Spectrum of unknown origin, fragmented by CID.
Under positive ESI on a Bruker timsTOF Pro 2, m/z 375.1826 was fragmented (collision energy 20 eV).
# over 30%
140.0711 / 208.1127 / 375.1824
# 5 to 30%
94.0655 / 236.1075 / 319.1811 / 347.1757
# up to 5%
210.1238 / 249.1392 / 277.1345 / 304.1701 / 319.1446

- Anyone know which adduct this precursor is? [M+H]+
- Formula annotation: C22H22N4O2
- Structure, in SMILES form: O=C(c1cn(C2CCOC2)nn1)N1CCc2ccc(-c3ccccc3)cc2C1
